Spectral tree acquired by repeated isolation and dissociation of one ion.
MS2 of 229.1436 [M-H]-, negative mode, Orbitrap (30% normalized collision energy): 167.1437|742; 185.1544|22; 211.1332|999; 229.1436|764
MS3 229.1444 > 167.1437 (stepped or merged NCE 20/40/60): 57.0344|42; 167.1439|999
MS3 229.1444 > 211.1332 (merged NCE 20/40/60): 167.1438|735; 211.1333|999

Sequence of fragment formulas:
C12H21O4- -(CH2O3)-> C11H19O-
C12H21O4- -(H2O)-> C12H19O3-
- What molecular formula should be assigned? C12H22O4
- Class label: Fatty acids and conjugates
- Natural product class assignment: Fatty acids / Fatty Acids and Conjugates / Dicarboxylic acids
- Write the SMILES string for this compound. O=C(O)CCCCCCCCCCC(=O)O
- Proper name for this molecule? Dodecanedioic acid
- Isolated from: Phaseolus vulgaris, Homo sapiens
